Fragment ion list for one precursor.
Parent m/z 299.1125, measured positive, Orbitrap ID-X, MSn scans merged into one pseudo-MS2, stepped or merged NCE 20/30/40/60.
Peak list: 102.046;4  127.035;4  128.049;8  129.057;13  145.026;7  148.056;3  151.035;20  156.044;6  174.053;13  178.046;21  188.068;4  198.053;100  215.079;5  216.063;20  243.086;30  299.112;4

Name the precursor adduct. [M+H]+
Write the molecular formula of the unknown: C13H13F3N4O
Which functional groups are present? amide; benzene ring; trifluoromethyl
Write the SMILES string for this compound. O=C(CC)NCc1cn(-c2cccc(C(F)(F)F)c2)nn1
